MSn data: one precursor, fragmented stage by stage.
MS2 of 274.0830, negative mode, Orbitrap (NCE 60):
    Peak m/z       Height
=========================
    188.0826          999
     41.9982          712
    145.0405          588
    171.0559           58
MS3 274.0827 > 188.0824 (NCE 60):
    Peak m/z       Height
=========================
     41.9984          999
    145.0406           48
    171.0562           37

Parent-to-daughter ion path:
C13H12N3O4- -(C3H2O3)-> C10H10N3O-
Which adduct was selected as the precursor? [M-H]-. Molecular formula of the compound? C13H13N3O4. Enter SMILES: CC(NC(=O)CC(=O)O)c1nc(=O)c2ccccc2[nH]1.
